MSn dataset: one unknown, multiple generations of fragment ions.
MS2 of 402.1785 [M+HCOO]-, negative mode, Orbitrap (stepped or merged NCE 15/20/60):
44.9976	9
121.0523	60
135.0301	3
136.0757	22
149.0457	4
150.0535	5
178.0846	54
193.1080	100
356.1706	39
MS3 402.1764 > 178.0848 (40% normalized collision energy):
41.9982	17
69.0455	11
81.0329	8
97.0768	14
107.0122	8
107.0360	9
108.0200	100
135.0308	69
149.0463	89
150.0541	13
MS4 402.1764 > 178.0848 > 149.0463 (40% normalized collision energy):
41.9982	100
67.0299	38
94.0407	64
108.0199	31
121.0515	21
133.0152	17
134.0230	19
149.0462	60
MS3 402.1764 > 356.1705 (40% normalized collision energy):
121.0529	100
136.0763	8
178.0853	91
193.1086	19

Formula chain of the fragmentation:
C19H24N5O5- -(CH2O2)-> C18H22N5O3-
FORMULA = C18H23N5O3
SMILES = COc1ccc(NC(=O)Nc2cnc(OC)nc2N2CCCC2)c(C)c1
